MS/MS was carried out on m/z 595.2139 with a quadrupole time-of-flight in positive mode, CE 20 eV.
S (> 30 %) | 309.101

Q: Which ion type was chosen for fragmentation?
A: [2M+Na]+
Q: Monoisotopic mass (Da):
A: 286.1118
Q: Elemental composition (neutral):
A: C16H15FN2O2
Q: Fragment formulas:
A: 309.101 C16H15FN2NaO2+
